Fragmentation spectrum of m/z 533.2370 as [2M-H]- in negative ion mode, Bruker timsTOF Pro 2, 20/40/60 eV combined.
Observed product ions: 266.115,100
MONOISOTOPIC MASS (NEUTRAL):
267.1219
Formula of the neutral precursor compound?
C12H17N3O4
Main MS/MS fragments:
266.115 C12H16N3O4-
